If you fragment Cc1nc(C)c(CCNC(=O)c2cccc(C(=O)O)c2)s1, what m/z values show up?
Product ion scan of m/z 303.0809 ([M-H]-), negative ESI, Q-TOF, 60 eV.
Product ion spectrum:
{(69.988, 6); (85.012, 36); (110.007, 34); (110.012, 6); (111.015, 100)}
Collision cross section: 176.4
